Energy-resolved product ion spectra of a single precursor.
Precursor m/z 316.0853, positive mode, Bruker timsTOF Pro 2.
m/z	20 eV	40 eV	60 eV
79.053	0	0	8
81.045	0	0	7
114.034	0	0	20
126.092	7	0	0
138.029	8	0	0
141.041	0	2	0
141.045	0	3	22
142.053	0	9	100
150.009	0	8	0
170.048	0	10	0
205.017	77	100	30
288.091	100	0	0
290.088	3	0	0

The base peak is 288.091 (C15H15ClN3O+) when the collision energy is low and 142.053 (C9H6N2+) when it is high.
Which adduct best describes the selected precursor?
[M+H-NH3]+
Key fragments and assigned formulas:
288.091 C15H15ClN3O+; 205.017 C10H6ClN2O+; 142.053 C9H6N2+; 141.045 C9H5N2+
What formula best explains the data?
C16H17ClN4O2
SMILES:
NC(=O)C1(NC(=O)c2ccn(-c3ccc(Cl)cc3)n2)CCCC1
